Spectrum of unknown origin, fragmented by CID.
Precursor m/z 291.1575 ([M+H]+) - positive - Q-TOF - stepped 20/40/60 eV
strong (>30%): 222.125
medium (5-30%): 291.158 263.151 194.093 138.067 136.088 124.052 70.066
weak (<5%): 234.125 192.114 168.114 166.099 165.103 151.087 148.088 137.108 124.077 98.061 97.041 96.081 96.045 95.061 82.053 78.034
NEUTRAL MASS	290.1491
PRECURSOR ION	C13H19N6O2+
FRAGMENTS	222.125 C11H16N3O2+, 194.093 C9H12N3O2+, 151.087 C8H11N2O+, 138.067 C6H8N3O+, 136.088 C7H10N3+, 124.052 C5H6N3O+, 95.061 C5H7N2+, 70.066 C4H8N+
DIAGNOSTIC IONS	70.066 = pyrrolinium (proline/pyrrolidine immonium)
FORMULA	C13H18N6O2
RDBE	8
GROUPS	amide, pyrrolidine
SMILES	CCc1nc(C2CCCN2C(=O)CCn2ccnn2)no1
